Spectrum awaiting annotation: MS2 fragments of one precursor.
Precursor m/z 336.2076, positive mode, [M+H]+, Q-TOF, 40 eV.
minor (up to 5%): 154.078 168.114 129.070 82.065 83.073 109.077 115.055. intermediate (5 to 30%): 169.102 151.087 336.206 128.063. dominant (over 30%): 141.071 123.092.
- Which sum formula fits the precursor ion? C21H26N3O+
- m/z 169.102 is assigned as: C13H13+
- State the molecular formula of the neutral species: C21H25N3O
- Index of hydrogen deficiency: 11
- Which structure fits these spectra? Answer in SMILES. Cc1nn(C)c(C)c1CC(=O)NC(C)Cc1ccc2ccccc2c1
